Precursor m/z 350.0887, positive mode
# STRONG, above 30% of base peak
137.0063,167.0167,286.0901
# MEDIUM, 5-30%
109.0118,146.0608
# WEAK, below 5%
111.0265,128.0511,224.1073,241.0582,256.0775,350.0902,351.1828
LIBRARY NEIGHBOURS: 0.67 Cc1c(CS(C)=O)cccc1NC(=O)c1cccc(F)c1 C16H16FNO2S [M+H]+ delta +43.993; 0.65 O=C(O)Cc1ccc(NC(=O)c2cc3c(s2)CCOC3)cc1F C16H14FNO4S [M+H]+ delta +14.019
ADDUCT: [M+H]+
CANDIDATE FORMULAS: C17H19NO3S2 (+2.3 ppm), C18H7N9 (-2.9 ppm), C12H20ClN5OS2 (+4.7 ppm), C13H19NO8S (-4.9 ppm), C10H13F6N5S (+5.3 ppm); 96 CHNOPSFCl formulas within 10 ppm
FORMULA: C17H19NO3S2
SMILES: Cc1c(CS(C)=O)cccc1NC(=O)c1cc2c(s1)CCOC2
INSTRUMENT: Bruker timsTOF Pro 2
COLLISION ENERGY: stepped 20/40/60 eV
CCS: 181.8
